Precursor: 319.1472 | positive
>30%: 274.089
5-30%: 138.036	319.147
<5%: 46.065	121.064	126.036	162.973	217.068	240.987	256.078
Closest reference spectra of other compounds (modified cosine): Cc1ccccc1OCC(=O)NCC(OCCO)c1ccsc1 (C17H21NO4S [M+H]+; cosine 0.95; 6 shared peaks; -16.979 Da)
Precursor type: [M+H]+
Neutral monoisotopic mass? 318.1402
Formula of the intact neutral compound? C17H22N2O2S
Connectivity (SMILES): Cc1ccccc1OCC(=O)NCC(c1cccs1)N(C)C
Instrument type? Orbitrap ID-X
Energy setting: NCE 15%
